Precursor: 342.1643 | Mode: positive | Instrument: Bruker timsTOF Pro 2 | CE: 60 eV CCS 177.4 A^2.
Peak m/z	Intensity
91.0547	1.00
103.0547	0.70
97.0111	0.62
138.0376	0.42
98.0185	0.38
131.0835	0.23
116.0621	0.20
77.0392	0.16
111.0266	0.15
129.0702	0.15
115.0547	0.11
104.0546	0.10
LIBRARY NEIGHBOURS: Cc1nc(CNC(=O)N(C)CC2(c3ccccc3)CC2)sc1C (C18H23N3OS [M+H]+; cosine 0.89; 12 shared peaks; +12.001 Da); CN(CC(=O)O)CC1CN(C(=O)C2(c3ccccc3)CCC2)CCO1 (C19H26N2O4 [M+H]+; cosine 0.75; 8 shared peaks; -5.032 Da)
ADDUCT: [M+H]+
NEUTRAL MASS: 341.1562
CANDIDATE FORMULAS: C13H22F3N3O4 (+2.3 ppm), C19H23N3OS (+2.5 ppm), C14H29FNO3PS (-5.7 ppm); 44 CHNOPSFCl formulas within 10 ppm
FORMULA: C19H23N3OS
FRAGMENTS: 138.0376 C7H8NS+; 103.0547 C8H7+; 91.0547 C7H7+
SMILES: c1(C2CC2)csc(CNC(=O)N(C)CC2(c3ccccc3)CC2)n1
NAME: 1-[(4-cyclopropyl-1,3-thiazol-2-yl)methyl]-3-methyl-3-[(1-phenylcyclopropyl)methyl]urea
